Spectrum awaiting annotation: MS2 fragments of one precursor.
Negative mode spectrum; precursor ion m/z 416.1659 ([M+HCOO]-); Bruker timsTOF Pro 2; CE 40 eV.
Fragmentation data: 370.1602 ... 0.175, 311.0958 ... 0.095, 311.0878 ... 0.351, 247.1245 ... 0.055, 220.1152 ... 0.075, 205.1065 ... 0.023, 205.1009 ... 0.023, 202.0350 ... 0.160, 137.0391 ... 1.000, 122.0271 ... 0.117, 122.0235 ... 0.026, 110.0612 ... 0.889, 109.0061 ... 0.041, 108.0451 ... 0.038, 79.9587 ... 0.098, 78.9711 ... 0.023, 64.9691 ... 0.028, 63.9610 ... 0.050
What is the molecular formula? C17H26FN3O3S
Can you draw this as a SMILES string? CCN(C)S(=O)(=O)N1CCC(C(=O)NCc2ccc(C)c(F)c2)CC1
Which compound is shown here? 1-[ethyl(methyl)sulfamoyl]-N-[(3-fluoro-4-methylphenyl)methyl]piperidine-4-carboxamide
